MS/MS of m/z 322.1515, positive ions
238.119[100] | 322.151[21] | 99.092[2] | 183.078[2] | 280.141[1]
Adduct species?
[M+H]+
Which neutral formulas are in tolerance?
C14H19N5O4 (+1.6 ppm), C9H20ClN9O2 (+4.3 ppm), C12H18F3N5O2 (+9.2 ppm); 29 CHNOPSFCl formulas within 10 ppm
What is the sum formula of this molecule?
C14H19N5O4
What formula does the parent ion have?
C14H20N5O4+
2D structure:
Cc1nc(CN2CCN(C(=O)CN3C(=O)CCC3=O)CC2)no1
Instrument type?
Bruker timsTOF Pro 2
Energy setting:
20 eV
Collision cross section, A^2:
171.8
